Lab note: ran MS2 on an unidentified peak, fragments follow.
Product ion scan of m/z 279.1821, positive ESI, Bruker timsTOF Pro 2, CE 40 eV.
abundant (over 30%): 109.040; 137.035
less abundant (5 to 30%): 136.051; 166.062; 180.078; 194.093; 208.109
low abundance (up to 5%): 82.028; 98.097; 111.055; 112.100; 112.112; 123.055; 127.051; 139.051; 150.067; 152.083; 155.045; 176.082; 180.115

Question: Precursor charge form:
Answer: [M+H]+
Question: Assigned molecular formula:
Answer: C14H22N4O2
Question: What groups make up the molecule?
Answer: amide; methoxy; tertiary amine; pyrimidine
Question: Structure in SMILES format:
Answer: CCC1CN(C)CCCN1C(=O)c1ncc(OC)cn1
Question: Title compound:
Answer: 2-ethyl-1-(5-methoxypyrimidine-2-carbonyl)-4-methyl-1,4-diazepane
